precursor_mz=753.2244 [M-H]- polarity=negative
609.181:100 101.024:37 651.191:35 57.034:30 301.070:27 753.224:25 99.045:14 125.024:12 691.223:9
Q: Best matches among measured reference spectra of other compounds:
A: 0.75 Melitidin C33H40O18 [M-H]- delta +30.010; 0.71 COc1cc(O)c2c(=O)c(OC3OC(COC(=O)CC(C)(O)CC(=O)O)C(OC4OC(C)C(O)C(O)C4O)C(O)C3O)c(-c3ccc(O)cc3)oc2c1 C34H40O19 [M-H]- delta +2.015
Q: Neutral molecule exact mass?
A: 754.2320
Q: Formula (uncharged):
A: C34H42O19
Q: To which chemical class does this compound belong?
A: Flavonoid glycosides
Q: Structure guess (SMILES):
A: COc1cc(C2CC(=O)c3c(O)cc(OC4OC(COC(=O)CC(C)(O)CC(=O)O)C(O)C(O)C4OC4OC(C)C(O)C(O)C4O)cc3O2)ccc1O
Q: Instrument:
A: Orbitrap ID-X
Q: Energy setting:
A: NCE 20
